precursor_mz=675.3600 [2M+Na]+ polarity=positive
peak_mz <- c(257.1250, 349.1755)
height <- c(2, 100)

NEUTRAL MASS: 326.1855
FORMULA: C17H22N6O
FRAGMENTS: 349.1755 C17H22N6NaO+
RDBE: 10
INSTRUMENT: Bruker timsTOF Pro 2
COLLISION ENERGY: 60 eV
CCS: 253.2
